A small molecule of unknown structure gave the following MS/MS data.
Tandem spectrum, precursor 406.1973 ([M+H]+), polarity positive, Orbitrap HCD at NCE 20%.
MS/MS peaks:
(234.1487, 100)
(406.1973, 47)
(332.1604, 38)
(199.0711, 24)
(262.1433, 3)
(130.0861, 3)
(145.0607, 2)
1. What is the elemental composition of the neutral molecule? C20H27N3O6
2. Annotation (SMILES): CCOC(=O)C(CCc1ccccc1)NC(C)C(=O)N1C(=O)N(C)CC1C(=O)O
3. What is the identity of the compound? imidapril
